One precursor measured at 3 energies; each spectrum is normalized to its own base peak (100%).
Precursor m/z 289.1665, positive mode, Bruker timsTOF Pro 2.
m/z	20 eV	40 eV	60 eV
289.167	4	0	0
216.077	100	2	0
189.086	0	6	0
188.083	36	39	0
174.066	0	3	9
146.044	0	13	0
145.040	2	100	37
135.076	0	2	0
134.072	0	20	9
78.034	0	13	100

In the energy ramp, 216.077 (C11H10N3O2+) starts as the base peak and 78.034 (C5H4N+) ends as it.
Q: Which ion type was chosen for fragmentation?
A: [M+H]+
Q: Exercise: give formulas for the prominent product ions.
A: 216.077 C11H10N3O2+; 188.083 C10H10N3O+; 145.040 C8H5N2O+; 134.072 C7H8N3+; 78.034 C5H4N+
Q: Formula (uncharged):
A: C15H20N4O2
Q: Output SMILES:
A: CCN(CC)C(=O)CN(C)c1cc(=O)n2ccccc2n1
